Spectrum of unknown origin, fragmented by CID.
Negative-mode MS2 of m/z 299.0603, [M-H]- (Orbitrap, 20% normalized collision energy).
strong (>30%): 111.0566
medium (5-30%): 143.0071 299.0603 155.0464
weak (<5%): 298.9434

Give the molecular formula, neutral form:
C13H14ClFN2O3
Top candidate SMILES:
O=C(O)CC1C(=O)NCCN1Cc1ccc(F)cc1Cl
Which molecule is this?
[1-(2-chloro-4-fluorobenzyl)-3-oxo-2-piperazinyl]acetic acid
